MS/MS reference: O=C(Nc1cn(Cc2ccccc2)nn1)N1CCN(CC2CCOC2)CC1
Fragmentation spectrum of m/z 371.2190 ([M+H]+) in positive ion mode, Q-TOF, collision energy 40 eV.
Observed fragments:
84.0689 [0.021], 91.0547 [1.000], 99.0923 [0.158], 171.1495 [0.963], 201.0777 [0.067]
